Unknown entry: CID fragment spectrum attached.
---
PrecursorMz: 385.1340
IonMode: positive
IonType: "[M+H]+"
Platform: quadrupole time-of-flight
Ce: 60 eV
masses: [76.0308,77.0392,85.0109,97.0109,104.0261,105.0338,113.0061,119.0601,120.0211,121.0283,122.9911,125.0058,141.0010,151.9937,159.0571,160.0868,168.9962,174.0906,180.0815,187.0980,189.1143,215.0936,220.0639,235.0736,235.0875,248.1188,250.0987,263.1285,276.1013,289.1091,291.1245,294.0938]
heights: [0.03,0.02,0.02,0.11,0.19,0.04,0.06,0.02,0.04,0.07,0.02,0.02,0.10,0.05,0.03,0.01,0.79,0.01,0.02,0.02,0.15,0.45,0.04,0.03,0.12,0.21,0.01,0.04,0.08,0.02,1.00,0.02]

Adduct [M+H]+ -> M = 385.1340 - 1.0073 = 384.1267 Da
Of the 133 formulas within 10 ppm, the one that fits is C19H20N4O3S (+2.9 ppm, RDBE 12).
Reading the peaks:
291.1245 C17H15N4O+, loss of C2H6O2S
215.0936 C11H11N4O+, loss of C8H10O2S
189.1143 C10H13N4+, loss of C9H8O3S
168.9962 C7H5O3S+, loss of C12H16N4
97.0109 C5H5S+, loss of C14H16N4O3
Everything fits CCS(=O)(=O)c1ccccc1C(=O)Nc1cccc(-c2nnc(C)n2C)c1, a C19H20N4O3S molecule.
